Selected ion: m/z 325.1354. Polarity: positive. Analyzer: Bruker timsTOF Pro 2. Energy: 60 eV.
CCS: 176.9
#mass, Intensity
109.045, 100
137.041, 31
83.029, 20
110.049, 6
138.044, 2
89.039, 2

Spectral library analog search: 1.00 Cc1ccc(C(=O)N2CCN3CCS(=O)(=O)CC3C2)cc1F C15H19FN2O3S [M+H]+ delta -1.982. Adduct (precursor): [M+H]+. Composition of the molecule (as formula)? C19H17FN2O2. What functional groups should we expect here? amide, lactam, benzene ring, pyrrolidine. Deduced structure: O=C(c1ccc(CF)cc1)N1CCC2(C1)C(=O)Nc1ccccc12. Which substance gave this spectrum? 1'-[4-(fluoromethyl)benzoyl]-1,2-dihydrospiro[indole-3,3'-pyrrolidin]-2-one.
